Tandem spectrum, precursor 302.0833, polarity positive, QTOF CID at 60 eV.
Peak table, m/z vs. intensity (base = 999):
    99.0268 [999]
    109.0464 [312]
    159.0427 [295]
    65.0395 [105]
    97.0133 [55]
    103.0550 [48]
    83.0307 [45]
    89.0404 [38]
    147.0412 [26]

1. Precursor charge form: [M+H-H2O]+
2. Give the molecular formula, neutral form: C14H16F3NO2S
3. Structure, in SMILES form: C1CSCC1(O)CNC(=O)Cc1ccc(C(F)(F)F)cc1
